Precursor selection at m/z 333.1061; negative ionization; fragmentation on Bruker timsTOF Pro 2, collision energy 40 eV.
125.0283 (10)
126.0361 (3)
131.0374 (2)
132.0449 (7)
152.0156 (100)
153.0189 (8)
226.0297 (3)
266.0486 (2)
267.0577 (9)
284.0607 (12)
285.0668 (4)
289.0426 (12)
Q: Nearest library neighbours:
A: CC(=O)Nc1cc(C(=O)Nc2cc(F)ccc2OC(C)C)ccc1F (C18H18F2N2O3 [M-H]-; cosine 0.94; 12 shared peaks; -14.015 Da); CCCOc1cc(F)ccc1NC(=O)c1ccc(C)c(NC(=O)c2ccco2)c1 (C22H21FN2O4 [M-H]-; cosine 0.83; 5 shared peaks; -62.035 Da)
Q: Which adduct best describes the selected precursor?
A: [M-H]-
Q: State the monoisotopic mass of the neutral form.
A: 334.1129
Q: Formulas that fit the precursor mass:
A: C17H16F2N2O3 (+1.4 ppm), C10H23ClN2O8 (-2.7 ppm), C11H19ClN6O4 (-6.7 ppm), C25H15F (-7.2 ppm), C19H23ClOS (-7.3 ppm); 74 CHNOPSFCl formulas within 10 ppm
Q: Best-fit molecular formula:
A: C17H16F2N2O3
Q: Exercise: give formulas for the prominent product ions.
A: 289.0426 C14H7F2N2O3-, 284.0607 C15H9FN2O3-, 267.0577 C15H8FN2O2-, 152.0156 C7H3FNO2-, 132.0449 C8H6NO-, 125.0283 C6H4FNO-
Q: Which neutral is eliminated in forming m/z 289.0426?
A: C3H8
Q: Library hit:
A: 3-acetamido-N-(2-ethoxy-5-fluorophenyl)-4-fluorobenzamide
Q: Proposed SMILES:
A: CCOc1ccc(F)cc1NC(=O)c1ccc(F)c(NC(C)=O)c1
